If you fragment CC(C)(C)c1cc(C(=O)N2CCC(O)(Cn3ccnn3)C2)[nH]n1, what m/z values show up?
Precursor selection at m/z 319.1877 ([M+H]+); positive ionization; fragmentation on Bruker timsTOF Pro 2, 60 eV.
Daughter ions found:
Ion m/z:
67.042; 80.050; 81.057; 82.065; 95.024; 107.061; 108.068; 136.064; 151.087
RelativeIntensity:
3; 6; 6; 5; 17; 6; 41; 35; 100
Ion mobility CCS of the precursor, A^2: 177.2
